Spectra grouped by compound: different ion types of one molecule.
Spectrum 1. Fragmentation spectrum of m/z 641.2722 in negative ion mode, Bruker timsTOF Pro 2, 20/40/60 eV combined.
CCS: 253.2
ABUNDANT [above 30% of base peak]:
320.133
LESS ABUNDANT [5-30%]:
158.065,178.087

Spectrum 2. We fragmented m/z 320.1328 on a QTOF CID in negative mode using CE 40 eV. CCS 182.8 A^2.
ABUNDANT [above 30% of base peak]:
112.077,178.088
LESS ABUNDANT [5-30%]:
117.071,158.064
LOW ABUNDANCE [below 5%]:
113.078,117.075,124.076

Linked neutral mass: 321.1397 from 641.2722 as [2M-H]-, 321.1401 from 320.1328 as [M-H]-
{"formula": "C17H23NO3S", "fragments": "from the [M-H]- precursor, 178.088 C10H12NO2-, 158.064 C7H12NOS-, 117.075 C6H13S-, 117.071 C9H9-, 112.077 C6H10NO-", "smiles": "C(=O)(CC1CCSCC1)NC(CC(=O)O)c1ccccc1C", "name": "3-(2-methylphenyl)-3-[2-(thian-4-yl)acetamido]propanoic acid"}
